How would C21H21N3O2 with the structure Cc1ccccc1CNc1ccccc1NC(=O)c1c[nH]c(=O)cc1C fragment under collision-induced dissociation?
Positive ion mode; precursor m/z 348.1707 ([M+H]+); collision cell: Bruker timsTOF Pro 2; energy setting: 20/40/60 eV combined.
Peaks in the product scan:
(105.071;100) | (136.040;33) | (77.039;8) | (79.055;8) | (348.171;8) |
(103.055;6) | (213.139;5)
